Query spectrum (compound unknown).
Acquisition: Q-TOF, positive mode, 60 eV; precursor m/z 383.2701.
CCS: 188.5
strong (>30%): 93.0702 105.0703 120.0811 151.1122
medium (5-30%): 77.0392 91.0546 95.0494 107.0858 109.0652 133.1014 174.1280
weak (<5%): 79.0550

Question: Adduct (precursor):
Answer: [M+H]+
Question: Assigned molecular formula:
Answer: C24H34N2O2
Question: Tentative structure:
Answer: O=C(CC12CC3CC(CC(O)(C3)C1)C2)NCc1ccccc1CN1CCCC1
